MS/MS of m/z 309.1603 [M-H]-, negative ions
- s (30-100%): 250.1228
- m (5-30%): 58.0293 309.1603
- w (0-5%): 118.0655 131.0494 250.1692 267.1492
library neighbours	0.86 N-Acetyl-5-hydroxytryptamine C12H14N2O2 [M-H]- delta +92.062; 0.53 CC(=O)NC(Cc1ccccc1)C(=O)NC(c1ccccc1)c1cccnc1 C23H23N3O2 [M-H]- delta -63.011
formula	C19H22N2O2
rdbe	10
smiles	c1ccc(CC(NC(C)=O)C(=O)NC(C)c2ccccc2)cc1
instrument	Orbitrap ID-X
collision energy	20% (normalized)
